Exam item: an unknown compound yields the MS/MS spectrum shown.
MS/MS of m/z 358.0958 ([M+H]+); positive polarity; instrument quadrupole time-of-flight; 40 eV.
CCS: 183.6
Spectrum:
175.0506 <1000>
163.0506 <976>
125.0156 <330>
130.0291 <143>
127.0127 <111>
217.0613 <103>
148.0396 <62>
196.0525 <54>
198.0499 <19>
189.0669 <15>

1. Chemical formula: C18H16ClN3O3
2. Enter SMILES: O=C(CCn1[nH]c(=O)c2ccccc2c1=O)NCc1cccc(Cl)c1
